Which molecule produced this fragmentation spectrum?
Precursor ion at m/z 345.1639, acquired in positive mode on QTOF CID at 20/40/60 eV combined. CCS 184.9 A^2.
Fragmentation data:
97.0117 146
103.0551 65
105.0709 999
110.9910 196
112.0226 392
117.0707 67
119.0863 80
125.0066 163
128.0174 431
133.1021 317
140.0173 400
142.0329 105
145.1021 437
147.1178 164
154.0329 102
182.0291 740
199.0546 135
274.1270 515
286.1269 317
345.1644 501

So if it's [M+H]+, the molecule itself is 345.1639 - 1.0073 = 344.1566 Da.
With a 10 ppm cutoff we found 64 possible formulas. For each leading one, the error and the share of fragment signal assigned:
C16H25FN2O3S -1.1 ppm, 91%
C14H19F3N6O -1.8 ppm, 69%
C19H24N2O2S +2.3 ppm, 100%
C11H20N8O5 +2.8 ppm, 80%
C14H25ClN6S +4.7 ppm, 78%
Looks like C19H24N2O2S is the answer: fragments fit, +2.3 ppm, RDBE 9.
Main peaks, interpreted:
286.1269 C17H20NOS+, loss of C2H5NO
274.1270 C16H20NOS+, loss of C3H5NO
182.0291 C8H8NO2S+, loss of C11H17N
145.1021 C11H13+, loss of C8H12N2O2S
140.0173 C6H6NOS+, loss of C13H19NO
128.0174 C5H6NOS+, loss of C14H19NO
112.0226 C5H6NS+, loss of C14H19NO2
Bond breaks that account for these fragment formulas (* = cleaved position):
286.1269 *Cc1ccc(C(=O)NCC(C)(C)c2ccc(C)cc2)s1
274.1270 *c1ccc(C(=O)NCC(C)(C)c2ccc(C)cc2)s1
182.0291 *C(=O)c1ccc(CNC(C)=O)s1
145.1021 *CC(C)(C)c1ccc(C)cc1
We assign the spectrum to 5-(acetamidomethyl)-N-[2-methyl-2-(4-methylphenyl)propyl]thiophene-2-carboxamide, formula C19H24N2O2S, SMILES CC(=O)NCc1ccc(C(=O)NCC(C)(C)c2ccc(C)cc2)s1.
